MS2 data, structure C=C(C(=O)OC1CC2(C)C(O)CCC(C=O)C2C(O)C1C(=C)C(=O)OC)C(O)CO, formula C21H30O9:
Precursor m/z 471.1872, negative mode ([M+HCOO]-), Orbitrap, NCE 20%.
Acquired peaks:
M/Z;height;annotation
44.9979;100;CHO2-
113.0242;2;C5H5O3-
131.0348;63;C5H7O4-
279.1223;18;C15H19O5-
311.1482;14;C16H23O6-
425.1795;7;C21H29O9-
